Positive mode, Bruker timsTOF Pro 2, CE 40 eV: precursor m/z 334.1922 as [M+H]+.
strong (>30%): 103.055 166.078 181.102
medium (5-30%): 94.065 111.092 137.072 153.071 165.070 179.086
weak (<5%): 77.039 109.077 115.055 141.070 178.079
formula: C21H23N3O
smiles: N#CC1CCN(C(=O)NC(Cc2ccccc2)c2ccccc2)CC1
